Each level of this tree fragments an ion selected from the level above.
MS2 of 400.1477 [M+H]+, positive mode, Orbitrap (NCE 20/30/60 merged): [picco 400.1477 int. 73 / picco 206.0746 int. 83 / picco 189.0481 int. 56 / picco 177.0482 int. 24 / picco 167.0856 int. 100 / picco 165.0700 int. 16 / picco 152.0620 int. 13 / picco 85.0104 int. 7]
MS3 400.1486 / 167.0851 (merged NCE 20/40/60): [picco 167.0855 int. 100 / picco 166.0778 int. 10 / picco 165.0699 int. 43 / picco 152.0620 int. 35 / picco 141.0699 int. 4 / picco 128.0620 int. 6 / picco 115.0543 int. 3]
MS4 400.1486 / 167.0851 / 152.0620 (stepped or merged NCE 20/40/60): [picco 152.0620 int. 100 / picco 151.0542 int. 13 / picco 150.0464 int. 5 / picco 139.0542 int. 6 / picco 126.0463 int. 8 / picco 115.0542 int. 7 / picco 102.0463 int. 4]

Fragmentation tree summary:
C24H22N3OS+, minus C11H11N3OS gives C13H11+, minus CH3 gives C12H8+
1. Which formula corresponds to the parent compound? C24H21N3OS
2. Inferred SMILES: O=C(NCCc1csc(-c2ccccn2)n1)C(c1ccccc1)c1ccccc1
